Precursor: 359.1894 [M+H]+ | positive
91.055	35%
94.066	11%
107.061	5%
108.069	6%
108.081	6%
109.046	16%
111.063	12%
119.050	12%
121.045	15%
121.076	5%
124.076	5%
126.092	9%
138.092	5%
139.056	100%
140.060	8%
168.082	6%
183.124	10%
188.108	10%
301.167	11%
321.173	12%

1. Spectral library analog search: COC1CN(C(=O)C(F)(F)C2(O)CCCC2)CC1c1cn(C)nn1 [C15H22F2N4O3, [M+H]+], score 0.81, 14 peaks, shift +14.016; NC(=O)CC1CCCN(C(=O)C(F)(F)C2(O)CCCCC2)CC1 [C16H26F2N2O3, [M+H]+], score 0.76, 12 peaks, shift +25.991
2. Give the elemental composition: C16H24F2N4O3
3. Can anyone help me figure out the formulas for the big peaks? 188.108 C9H15FNO2+; 183.124 C8H15N4O+; 168.082 C9H11FNO+; 139.056 C8H8FO+; 121.076 C7H9N2+; 109.046 C4H7F2O+; 108.069 C6H8N2+
4. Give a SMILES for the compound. COC1CN(C(=O)C(F)(F)C2(O)CCCCC2)CC1c1cn(C)nn1
5. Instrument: Bruker timsTOF Pro 2
6. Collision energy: 40 eV
7. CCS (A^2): 179.8
